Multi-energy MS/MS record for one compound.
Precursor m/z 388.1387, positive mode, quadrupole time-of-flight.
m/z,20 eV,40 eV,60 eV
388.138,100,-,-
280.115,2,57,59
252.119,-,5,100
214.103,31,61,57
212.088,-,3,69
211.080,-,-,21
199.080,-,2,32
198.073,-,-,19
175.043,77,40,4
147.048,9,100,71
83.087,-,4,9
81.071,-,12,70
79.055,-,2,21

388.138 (C21H23FNO3S+) dominates at low energy and 252.119 (C17H15FN+) at high energy.
adduct: [M+H]+
formula: C21H22FNO3S
smiles: O=C(CC1CCCS(=O)(=O)C1)N1CCc2cc(-c3cccc(F)c3)ccc21
